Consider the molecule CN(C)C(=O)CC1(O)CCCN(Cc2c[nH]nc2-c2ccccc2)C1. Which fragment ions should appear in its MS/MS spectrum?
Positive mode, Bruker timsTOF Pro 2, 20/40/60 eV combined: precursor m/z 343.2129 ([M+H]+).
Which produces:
strong (>30%): 96.081 [C6H10N+] 157.077 [C10H9N2+] 169.134 [C9H17N2O+] 187.145 [C9H19N2O2+] 343.213 [C19H27N4O2+]
medium (5-30%): 103.054 124.076 [C7H10NO+] 130.065 140.050 [C10H6N+] 140.107 [C8H14NO+]
weak (<5%): 72.044 [C3H6NO+] 77.039 [C6H5+] 116.050 [C8H6N+] 117.057 [C8H7N+] 142.086 [C7H12NO2+]
CCS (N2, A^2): 180.0
